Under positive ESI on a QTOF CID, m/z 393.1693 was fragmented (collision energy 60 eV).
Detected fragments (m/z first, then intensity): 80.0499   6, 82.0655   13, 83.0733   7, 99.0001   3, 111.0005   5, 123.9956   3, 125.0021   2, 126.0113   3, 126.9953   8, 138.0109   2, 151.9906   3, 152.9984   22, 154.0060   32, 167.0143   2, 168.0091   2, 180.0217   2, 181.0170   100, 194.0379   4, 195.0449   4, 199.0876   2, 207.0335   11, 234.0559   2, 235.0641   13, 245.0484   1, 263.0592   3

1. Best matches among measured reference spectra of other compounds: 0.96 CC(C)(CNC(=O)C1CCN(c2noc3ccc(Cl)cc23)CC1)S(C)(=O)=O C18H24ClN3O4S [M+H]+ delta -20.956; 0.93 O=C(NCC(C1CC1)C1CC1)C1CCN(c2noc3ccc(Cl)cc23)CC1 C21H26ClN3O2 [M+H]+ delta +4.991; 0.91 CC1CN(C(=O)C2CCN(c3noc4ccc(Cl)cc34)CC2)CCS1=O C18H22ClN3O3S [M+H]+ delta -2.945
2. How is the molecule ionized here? [M+H]+
3. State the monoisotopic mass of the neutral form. 392.1615
4. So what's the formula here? C19H25ClN4O3
5. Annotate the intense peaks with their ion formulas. 235.0641 C12H12ClN2O+, 207.0335 C10H8ClN2O+, 181.0170 C8H6ClN2O+, 154.0060 C7H5ClNO+, 82.0655 C5H8N+
6. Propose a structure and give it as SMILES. CCN(CC(=O)N(C)C)C(=O)C1CCN(c2noc3ccc(Cl)cc23)CC1
